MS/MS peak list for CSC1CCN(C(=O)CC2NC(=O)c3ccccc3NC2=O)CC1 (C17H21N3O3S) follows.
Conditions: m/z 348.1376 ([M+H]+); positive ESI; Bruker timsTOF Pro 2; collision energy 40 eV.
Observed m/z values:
Dominant (30-100%): 120.045 [C7H6NO+]; 147.056 [C8H7N2O+]; 148.040 [C8H6NO2+]; 175.051 [C9H7N2O2+]
Intermediate (5-30%): 84.081 [C5H10N+]; 126.092 [C7H12NO+]; 132.084 [C6H14NS+]; 200.035 [C11H6NO3+]
Collision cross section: 178.5
